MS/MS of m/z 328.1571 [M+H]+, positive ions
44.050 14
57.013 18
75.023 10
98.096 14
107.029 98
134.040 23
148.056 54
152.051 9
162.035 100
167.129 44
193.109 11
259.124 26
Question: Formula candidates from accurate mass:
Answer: C17H18FN5O (+0.9 ppm), C13H23F2NO6 (+1.5 ppm), C9H25N7O2S2 (-3.9 ppm), C20H17N5 (+4.4 ppm), C16H23ClFN3O (-4.7 ppm); 18 CHNOPSFCl formulas within 5 ppm
Question: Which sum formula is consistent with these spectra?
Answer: C17H18FN5O
Question: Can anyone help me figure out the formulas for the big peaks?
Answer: 259.124 C15H16FN2O+, 167.129 C8H15N4+, 162.035 C9H5FNO+
Question: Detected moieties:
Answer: amide; benzene ring; indole; piperidine; aryl fluoride
Question: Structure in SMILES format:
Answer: O=C(c1cc2cc(F)ccc2[nH]1)N1CCCC(Cn2ccnn2)C1
Question: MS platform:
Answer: Orbitrap ID-X, MSn scans merged into one pseudo-MS2
Question: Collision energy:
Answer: NCE 20/30/40/60 merged
